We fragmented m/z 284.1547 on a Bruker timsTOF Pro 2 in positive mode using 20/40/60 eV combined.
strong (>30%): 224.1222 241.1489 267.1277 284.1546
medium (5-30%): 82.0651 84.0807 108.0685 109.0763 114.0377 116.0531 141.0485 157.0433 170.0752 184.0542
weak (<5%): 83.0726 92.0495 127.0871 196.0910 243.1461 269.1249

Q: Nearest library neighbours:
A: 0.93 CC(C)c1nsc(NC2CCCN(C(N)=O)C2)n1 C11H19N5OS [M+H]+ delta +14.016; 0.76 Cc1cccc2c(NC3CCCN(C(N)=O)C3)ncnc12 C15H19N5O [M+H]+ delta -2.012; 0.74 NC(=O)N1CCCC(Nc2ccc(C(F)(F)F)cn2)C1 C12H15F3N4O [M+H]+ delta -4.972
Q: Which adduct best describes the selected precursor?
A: [M+H]+
Q: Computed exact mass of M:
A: 283.1467
Q: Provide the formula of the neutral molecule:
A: C12H21N5OS
Q: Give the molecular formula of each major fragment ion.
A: 267.1277 C12H19N4OS+, 241.1489 C11H21N4S+, 224.1222 C11H18N3S+
Q: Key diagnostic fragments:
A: 84.0807 = tetrahydropyridinium (piperidine type)
Q: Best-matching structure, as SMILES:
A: CC(C)(C)c1nsc(NC2CCCN(C(N)=O)C2)n1
